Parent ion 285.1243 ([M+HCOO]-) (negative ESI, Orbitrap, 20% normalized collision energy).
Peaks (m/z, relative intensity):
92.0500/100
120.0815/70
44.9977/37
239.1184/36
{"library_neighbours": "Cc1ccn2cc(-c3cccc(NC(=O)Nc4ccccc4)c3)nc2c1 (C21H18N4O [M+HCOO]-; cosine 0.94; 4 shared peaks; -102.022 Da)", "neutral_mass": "240.1263", "candidate_formulas": "C15H16N2O (-0.7 ppm), C7H18ClFN6 (-1.9 ppm), C10H16F4N2 (+4.7 ppm); 4 CHNOPSFCl formulas within 5 ppm", "formula": "C15H16N2O", "class": "Benzenoids > Benzene and substituted derivatives > N-phenylureas", "smiles": "c1ccc(NC(=O)Nc2ccc(CC)cc2)cc1", "name": "INH14"}
